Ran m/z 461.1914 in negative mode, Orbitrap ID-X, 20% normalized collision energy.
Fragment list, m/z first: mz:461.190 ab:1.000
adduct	[M-H]-
neutral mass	462.1989
formula	C24H31FN2O4S
